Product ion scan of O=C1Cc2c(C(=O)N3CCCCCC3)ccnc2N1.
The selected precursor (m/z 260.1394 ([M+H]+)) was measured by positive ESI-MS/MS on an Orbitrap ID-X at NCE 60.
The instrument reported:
105.0446 999
133.0395 843
161.0345 525
100.1119 285
55.0542 164
107.0603 127
80.0493 98
135.0552 84
162.0662 68
151.0501 64
78.0337 38
145.0760 31
